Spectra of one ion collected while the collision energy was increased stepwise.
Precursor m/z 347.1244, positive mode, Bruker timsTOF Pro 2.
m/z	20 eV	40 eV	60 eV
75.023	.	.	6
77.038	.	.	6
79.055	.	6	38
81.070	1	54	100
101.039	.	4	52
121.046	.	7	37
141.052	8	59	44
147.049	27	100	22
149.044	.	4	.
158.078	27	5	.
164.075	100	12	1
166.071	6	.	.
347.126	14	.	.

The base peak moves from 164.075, C6H14NO2S+, at the lowest energy to 81.070, C6H9+, at the highest.
- Adduct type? [M+H]+
- What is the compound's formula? C15H20F2N2O3S
- Connectivity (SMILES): O=C(NCCc1c(F)cccc1F)NCC1CCS(=O)(=O)CC1
- Which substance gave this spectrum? 3-[2-(2,6-difluorophenyl)ethyl]-1-[(1,1-dioxo-1lambda6-thian-4-yl)methyl]urea
